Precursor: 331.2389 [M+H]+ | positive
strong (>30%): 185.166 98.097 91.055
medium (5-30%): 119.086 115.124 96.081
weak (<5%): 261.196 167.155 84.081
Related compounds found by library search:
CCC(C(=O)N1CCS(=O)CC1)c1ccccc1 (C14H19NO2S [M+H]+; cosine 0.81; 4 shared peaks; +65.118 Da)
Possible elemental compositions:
C20H30N2O2 (+2.7 ppm), C15H31ClN6 (+5.3 ppm), C13H27FN8O (+7.4 ppm), C15H28F2N6 (-8.3 ppm); 13 CHNOPSFCl formulas within 10 ppm
Q: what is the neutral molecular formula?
C20H30N2O2
Report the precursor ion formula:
C20H31N2O2+
Precursor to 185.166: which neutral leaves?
C10H10O
Canonical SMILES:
CCCC(=O)NCC1CCCN(C(=O)C(CC)c2ccccc2)C1
MS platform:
Bruker timsTOF Pro 2
Energy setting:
40 eV
